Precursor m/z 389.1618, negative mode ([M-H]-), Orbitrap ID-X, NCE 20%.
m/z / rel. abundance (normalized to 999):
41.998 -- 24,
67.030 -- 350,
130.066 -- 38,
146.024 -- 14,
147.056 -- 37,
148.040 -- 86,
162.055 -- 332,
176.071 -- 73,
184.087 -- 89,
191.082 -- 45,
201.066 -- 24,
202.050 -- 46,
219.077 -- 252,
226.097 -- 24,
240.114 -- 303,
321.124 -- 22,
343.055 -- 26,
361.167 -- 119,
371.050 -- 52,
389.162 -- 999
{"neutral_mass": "390.1692", "precursor_ion": "C22H21N4O3-", "neutral_losses": "CO (carbon monoxide) to 361.167", "diagnostic_ions": "41.998 = cyanate", "formula": "C22H22N4O3", "rdbe": "14", "smiles": "CC1Oc2ccccc2N(CC(=O)NCc2ccccc2Cn2ccnc2)C1=O"}
